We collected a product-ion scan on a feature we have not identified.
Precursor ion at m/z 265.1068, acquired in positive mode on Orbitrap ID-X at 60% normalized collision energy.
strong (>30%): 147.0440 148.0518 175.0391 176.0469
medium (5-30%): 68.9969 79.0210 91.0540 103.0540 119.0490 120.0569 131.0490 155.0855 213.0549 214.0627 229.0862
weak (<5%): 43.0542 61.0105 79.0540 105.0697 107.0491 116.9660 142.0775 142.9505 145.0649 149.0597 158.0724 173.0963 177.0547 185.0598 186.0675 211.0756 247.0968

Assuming [M+H]+, what neutral mass results? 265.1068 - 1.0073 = 264.0995 Da.
The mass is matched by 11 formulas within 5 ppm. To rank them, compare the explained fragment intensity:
C14H16O5 -0.9 ppm, 86%
C7H13FN6O4 +4.9 ppm, 86%
C8H17N4O4P +3.0 ppm, 78%
C12H18F2O2S -0.1 ppm, 59%
Fragment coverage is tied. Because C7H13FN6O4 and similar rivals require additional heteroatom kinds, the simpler C14H16O5 is chosen (-0.9 ppm; RDBE 7).
Fragment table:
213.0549 C13H9O3+, loss of CH8O2
176.0469 C10H8O3+, loss of C4H9O2
175.0391 C10H7O3+, loss of C4H10O2
148.0518 C9H8O2+, loss of C5H9O3
147.0440 C9H7O2+, loss of C5H10O3
Which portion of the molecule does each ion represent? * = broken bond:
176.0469 *Cc1cc2ccc(=O)oc2cc1O
175.0391 *Cc1cc2ccc(=O)oc2cc1O
147.0440 *c1cc2ccc(=O)oc2cc1*
Here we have (+)-Peusedanol, C14H16O5, whose SMILES is CC(C)(O)C(O)Cc1cc2ccc(=O)oc2cc1O.
Natural-product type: Shikimates and Phenylpropanoids / Coumarins
Known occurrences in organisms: Peucedanum japonicum
